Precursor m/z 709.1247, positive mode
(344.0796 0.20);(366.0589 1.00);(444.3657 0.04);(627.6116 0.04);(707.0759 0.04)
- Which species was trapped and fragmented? [2M+Na]+
- Computed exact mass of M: 343.0690
- What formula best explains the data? C15H15F2NO4S
- Parent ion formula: C30H30F4N2NaO8S2+
- What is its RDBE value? 8
- MS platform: Bruker timsTOF Pro 2
- Which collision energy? 60 eV
- Collision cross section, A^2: 234.9
